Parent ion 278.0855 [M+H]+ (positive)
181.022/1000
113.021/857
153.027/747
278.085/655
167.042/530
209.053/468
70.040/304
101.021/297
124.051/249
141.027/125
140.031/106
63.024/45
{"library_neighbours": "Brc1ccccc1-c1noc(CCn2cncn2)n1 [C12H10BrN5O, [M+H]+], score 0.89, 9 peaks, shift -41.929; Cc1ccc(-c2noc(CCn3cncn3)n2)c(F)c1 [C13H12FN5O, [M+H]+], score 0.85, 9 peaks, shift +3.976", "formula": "C12H9F2N5O", "fragments": "209.053 C10H7F2N2O+, 181.022 C8H3F2N2O+, 167.042 C8H5F2N2+, 153.027 C7H3F2N2+, 113.021 C6H3F2+, 70.040 C2H4N3+", "smiles": "Fc1ccc(-c2noc(CCn3cncn3)n2)cc1F", "instrument": "Bruker timsTOF Pro 2", "collision_energy": "20/40/60 eV combined", "ccs": "165.9"}
